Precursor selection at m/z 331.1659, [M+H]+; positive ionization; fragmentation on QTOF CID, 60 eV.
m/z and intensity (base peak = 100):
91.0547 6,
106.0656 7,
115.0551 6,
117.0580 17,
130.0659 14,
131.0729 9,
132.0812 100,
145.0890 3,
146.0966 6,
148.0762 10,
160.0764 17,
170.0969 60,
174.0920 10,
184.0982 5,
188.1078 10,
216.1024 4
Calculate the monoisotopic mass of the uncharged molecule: 330.1580. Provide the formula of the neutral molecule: C18H22N2O4. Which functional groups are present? carboxylic acid; amide; lactam; benzene ring; pyrrolidine. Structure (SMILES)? O=C(O)C1CCCN1C(=O)CCCN1C(=O)CCc2ccccc21.
